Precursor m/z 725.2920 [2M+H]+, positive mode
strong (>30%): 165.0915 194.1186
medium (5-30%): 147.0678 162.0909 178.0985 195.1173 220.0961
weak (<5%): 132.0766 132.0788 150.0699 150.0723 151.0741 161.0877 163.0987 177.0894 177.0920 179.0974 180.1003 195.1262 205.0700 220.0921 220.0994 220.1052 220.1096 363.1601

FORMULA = C19H20F2N2O3
SMILES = COc1cc2c(cc1OC)CN(C(=O)NCc1cc(F)cc(F)c1)CC2
NAME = N-[(3,5-difluorophenyl)methyl]-6,7-dimethoxy-1,2,3,4-tetrahydroisoquinoline-2-carboxamide
INSTRUMENT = Bruker timsTOF Pro 2
COLLISION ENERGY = 60 eV
CCS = 257.5
